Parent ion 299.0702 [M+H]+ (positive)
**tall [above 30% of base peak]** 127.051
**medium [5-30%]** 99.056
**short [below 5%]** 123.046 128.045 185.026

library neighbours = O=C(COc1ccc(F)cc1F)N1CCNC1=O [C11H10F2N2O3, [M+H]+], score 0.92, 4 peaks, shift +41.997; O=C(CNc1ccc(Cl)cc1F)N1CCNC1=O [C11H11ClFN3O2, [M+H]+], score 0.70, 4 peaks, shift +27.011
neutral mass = 298.0623
candidate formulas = C12H14N2O5S (+1.9 ppm), C15H10F4O2 (+4.1 ppm), C10H11FN6O2S (-6.4 ppm); 62 CHNOPSFCl formulas within 10 ppm
formula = C12H14N2O5S
fragments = 127.051 C5H7N2O2+, 99.056 C4H7N2O+
rdbe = 7
groups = amide; imide; sulfone; urea; benzene ring
smiles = CS(=O)(=O)c1cccc(OCC(=O)N2CCNC2=O)c1
instrument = Bruker timsTOF Pro 2
collision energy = 20 eV
ccs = 159.6
